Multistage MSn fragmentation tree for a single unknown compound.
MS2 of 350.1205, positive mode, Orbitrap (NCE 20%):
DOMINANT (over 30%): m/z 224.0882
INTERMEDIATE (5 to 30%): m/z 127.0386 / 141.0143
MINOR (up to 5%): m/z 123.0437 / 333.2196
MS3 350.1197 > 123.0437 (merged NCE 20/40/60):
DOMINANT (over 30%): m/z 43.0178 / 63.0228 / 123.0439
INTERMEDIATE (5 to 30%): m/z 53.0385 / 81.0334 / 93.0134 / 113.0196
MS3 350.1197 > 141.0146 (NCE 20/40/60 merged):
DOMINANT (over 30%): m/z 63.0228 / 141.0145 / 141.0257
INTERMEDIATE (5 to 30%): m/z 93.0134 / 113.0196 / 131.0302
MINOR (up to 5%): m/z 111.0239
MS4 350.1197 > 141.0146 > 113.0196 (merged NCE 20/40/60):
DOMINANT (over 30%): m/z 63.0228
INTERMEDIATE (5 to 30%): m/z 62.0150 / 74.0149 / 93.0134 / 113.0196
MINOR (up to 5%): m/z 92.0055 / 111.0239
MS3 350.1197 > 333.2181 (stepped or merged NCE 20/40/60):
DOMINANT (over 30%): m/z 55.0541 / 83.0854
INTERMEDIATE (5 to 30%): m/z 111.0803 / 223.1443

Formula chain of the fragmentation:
C18H18F2NO4+ -(C11H11F2NO2)-> C7H7O2+
C18H18F2NO4+ -(C11H15NO3)-> C7H3F2O+ -(CO)-> C6H3F2+
Adduct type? [M+H]+. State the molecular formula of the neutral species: C18H17F2NO4. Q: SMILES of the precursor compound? Cc1cc(OC2CCN(C(=O)c3c(F)cccc3F)CC2)cc(=O)o1.
